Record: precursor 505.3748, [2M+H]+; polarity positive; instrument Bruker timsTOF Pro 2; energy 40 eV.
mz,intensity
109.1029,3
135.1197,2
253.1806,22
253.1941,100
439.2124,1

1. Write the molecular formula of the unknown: C14H24N2O2
2. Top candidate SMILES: O1CCC2(CC1)CCC(NC(=O)NC1CC1)CC2
